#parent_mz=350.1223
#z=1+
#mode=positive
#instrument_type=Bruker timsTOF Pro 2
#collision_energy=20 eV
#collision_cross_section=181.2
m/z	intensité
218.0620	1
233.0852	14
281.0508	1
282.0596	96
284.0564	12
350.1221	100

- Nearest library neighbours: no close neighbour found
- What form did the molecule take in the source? [M+Na]+
- Formula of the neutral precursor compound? C16H25NO2S2
- Give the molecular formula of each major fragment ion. 282.0596 C11H17NNaO2S2+, 233.0852 C11H16NNaOS+
- Connectivity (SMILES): CC(C)(C)C(NC(=O)CS(=O)C1CCCC1)c1cccs1
